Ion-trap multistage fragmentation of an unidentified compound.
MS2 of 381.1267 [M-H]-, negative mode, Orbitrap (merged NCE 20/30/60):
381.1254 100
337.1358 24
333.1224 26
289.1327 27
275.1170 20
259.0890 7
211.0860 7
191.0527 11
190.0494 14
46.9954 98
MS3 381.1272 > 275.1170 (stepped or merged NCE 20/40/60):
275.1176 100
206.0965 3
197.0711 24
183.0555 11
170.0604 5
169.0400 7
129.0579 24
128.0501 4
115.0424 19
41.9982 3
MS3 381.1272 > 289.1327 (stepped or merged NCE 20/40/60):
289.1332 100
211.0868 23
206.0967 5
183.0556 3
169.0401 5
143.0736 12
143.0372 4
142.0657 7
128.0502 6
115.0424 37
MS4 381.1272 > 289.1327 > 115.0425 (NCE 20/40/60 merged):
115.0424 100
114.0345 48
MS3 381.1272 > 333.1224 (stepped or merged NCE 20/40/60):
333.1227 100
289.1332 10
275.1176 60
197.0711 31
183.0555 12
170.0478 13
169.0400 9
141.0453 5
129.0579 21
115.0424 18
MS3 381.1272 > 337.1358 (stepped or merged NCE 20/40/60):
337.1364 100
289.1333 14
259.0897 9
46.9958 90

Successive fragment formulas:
C21H21N2O3S- -(C3H6O2S)-> C18H15N2O-
C21H21N2O3S- -(C2H4O2S)-> C19H17N2O- -(C11H12NO)-> C8H5N-
C21H21N2O3S- -(CH4S)-> C20H17N2O3-
C21H21N2O3S- -(CO2)-> C20H21N2OS-
{"formula": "C21H22N2O3S", "smiles": "c1cccc(Cn2ccc3ccc(C(=O)NC(CCSC)C(=O)O)cc32)c1"}
